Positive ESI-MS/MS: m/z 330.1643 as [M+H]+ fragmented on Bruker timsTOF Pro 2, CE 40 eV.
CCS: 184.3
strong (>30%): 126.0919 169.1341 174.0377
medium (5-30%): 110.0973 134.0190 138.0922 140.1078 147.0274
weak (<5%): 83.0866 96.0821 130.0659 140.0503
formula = C18H23N3OS
smiles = s1c(-c2ccccc2)cnc1CN1CCC(CC(=O)NC)CC1
